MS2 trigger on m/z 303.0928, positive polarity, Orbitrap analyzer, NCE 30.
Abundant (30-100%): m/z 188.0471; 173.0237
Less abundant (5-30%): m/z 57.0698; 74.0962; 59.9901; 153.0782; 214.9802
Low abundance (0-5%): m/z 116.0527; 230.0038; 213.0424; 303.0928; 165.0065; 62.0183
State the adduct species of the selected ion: [M+H]+. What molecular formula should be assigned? C13H19ClN2O2S. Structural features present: methoxy, aniline nitrogen, benzene ring, aryl chloride. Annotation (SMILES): COc1cc(NC(=S)NCC(C)C)c(OC)cc1Cl.
